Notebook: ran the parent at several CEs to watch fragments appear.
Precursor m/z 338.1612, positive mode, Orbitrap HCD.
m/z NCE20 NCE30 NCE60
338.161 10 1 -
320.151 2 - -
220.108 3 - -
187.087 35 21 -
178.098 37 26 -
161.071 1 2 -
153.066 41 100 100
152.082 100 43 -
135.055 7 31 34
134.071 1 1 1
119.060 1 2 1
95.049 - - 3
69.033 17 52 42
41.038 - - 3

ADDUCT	[M+H]+
FORMULA	C18H19N5O2
SMILES	CC(Cc1nc(-c2ccccc2)no1)NC(=O)c1n[nH]c2c1CCC2
